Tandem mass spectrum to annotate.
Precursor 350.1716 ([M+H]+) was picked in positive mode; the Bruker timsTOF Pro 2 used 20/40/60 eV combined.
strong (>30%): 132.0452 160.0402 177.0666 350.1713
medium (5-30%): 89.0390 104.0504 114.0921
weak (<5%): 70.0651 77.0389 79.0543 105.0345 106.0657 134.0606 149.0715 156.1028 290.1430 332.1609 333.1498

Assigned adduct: [M+H]+. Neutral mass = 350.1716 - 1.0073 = 349.1643 Da.
How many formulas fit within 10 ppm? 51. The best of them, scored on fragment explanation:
C17H23N3O5 +1.6 ppm, 98%
C18H19N7O -2.2 ppm, 82%
C15H20FN7O2 -5.5 ppm, 98%
C16H24N5O2P -7.0 ppm, 98%
C17H24ClN5O -7.5 ppm, 97%
Coverage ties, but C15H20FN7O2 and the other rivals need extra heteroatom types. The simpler C17H23N3O5 is right (+1.6 ppm; RDBE 8).
Sub-formulas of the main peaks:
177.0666 C9H9N2O2+, loss of C8H15NO3
160.0402 C9H6NO2+, loss of C8H18N2O3
132.0452 C8H6NO+, loss of C9H18N2O4
114.0921 C6H12NO+, loss of C11H12N2O4
89.0390 C7H5+, loss of C10H19N3O5
The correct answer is 3-(1-{4-[(carbamoylamino)methyl]phenyl}-N-[(oxolan-2-yl)methyl]formamido)propanoic acid, C17H23N3O5, SMILES NC(=O)NCc1ccc(C(=O)N(CCC(=O)O)CC2CCCO2)cc1.
